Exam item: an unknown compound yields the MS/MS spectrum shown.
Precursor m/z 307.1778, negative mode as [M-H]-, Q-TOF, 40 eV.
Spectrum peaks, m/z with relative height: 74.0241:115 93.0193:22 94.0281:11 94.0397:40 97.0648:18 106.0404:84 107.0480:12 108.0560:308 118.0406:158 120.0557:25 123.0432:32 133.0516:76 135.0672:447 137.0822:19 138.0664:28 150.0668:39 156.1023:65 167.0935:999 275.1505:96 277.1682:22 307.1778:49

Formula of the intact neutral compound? C15H24N4O3
Annotated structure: COC1CC(c2ncn[nH]2)N(C(=O)COC2CCCCC2)C1
